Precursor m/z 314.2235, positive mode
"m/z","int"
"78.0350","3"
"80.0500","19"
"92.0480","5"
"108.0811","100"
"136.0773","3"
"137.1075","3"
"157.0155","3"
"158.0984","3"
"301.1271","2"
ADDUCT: [M+H]+
NEUTRAL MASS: 313.2154
FORMULA: C19H27N3O
NAME: 3-[(1-ethyl-1H-pyrrol-3-yl)methyl]-3-methyl-1-(1-phenylbutan-2-yl)urea
SMILES: CCC(Cc1ccccc1)NC(=O)N(C)Cc1ccn(CC)c1
INSTRUMENT: Bruker timsTOF Pro 2
COLLISION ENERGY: 40 eV
CCS: 260.8
